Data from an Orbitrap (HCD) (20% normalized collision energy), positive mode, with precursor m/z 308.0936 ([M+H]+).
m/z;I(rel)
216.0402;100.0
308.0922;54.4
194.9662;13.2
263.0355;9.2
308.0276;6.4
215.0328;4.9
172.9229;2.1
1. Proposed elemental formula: C16H18FNS2
2. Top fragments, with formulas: 263.0355 C14H12FS2+, 216.0402 C13H9FS+, 215.0328 C13H8FS+
3. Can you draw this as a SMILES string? c1(Sc2ccc(SC)cc2)ccc(F)cc1CN(C)C
